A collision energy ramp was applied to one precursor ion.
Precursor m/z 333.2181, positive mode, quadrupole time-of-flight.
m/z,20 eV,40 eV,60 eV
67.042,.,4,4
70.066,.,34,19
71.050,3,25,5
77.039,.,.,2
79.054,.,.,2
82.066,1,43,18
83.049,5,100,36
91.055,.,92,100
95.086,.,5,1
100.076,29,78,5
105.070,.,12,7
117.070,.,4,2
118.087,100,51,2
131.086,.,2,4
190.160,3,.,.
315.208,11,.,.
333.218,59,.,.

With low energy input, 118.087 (C5H12NO2+) is the prominent product ion; with high energy input, 91.055 (C7H7+) is.
What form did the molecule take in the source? [M+H]+
Which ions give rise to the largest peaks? 315.208 C19H27N2O2+; 118.087 C5H12NO2+; 105.070 C8H9+; 100.076 C5H10NO+; 91.055 C7H7+; 83.049 C5H7O+; 82.066 C5H8N+; 71.050 C4H7O+
What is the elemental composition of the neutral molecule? C19H28N2O3
Which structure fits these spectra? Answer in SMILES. O=C(NCC1(O)CCOC1)NCC1(Cc2ccccc2)CCCC1
